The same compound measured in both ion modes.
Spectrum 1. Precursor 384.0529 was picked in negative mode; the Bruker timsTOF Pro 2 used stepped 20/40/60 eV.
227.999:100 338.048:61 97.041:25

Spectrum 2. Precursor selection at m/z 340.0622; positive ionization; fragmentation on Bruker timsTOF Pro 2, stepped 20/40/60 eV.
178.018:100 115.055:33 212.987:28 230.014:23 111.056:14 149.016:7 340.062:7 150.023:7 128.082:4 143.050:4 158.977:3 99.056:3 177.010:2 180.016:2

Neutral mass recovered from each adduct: 339.0547 from 384.0529 as [M+HCOO]-; 339.0549 from 340.0622 as [M+H]+.
formula: C15H15Cl2N3O2
fragments: from the [M+H]+ precursor, 230.014 C10H10Cl2NO+, 212.987 C10H7Cl2O+, 149.016 C9H6Cl+, 115.055 C9H7+, 111.056 C5H7N2O+
smiles: n1c(C)noc1CCNC(=O)C1CC1c1cccc(Cl)c1Cl
